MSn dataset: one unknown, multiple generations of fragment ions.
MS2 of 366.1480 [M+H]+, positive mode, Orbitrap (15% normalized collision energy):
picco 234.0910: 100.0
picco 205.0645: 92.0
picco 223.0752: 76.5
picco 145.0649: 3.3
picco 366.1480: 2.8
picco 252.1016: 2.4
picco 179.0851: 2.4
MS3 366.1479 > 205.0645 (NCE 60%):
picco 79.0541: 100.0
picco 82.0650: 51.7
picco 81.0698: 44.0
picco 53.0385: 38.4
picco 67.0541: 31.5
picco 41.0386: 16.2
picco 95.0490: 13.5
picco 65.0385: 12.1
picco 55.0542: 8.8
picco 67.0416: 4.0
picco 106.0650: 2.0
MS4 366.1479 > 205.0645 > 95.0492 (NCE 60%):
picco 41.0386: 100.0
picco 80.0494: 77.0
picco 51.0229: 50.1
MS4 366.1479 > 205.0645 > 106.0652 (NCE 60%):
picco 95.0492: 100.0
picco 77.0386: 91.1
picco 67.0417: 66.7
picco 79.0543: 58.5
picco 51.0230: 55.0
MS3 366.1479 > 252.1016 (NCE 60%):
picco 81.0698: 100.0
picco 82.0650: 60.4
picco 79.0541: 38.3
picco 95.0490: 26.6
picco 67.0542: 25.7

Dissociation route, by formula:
C17H24N3O4S+ -(C10H11NO)-> C7H13N2O3S+ -(CH6N2O2S)-> C6H7O+
C17H24N3O4S+ -(C10H11NO)-> C7H13N2O3S+ -(H5NO3S)-> C7H8N+
Neutral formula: C17H23N3O4S
Elucidated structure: Cc1oc2ccccc2c1CNC(=O)N1CCC(CS(N)(=O)=O)CC1
